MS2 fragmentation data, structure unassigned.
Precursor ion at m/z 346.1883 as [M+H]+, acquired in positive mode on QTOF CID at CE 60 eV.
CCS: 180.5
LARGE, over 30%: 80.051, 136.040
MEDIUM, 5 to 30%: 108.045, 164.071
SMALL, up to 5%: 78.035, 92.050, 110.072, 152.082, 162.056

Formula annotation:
C17H23N5O3
Connectivity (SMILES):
CCOc1nccc(C)c1C(=O)N(C)CC1OCCC1c1ncn[nH]1
